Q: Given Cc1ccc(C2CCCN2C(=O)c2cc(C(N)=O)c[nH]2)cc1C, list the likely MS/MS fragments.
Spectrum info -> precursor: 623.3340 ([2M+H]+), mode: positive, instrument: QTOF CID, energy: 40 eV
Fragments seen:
70.065, 4; 159.118, 11; 166.061, 3
176.144, 19; 206.094, 14; 312.171, 100
Collision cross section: 245.1
